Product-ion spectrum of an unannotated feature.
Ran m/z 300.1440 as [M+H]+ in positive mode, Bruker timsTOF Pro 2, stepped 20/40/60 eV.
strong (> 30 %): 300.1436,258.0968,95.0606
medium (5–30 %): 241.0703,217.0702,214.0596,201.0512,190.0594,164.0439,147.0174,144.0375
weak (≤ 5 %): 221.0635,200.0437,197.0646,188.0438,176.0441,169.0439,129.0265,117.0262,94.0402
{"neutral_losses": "C3H6 (propene) to 258.0968", "formula": "C13H16F3N5", "groups": "pyrazole, pyrimidine, trifluoromethyl", "smiles": "Cc1nn(C(C)C)c(C)c1Nc1nccc(C(F)(F)F)n1", "name": "N-[3,5-dimethyl-1-(propan-2-yl)-1H-pyrazol-4-yl]-4-(trifluoromethyl)pyrimidin-2-amine"}
